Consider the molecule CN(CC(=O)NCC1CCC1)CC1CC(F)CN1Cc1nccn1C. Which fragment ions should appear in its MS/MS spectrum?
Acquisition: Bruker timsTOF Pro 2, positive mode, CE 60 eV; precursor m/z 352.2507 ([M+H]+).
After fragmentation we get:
95.061,100 C5H7N2+ | 94.065,8 C6H8N+ | 98.097,6 C6H12N+ | 102.071,5 C5H9FN+ | 114.072,4 C6H9FN+ | 116.088,4 C6H11FN+ | 120.081,2 | 196.125,2 C10H15FN3+
CCS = 187.1
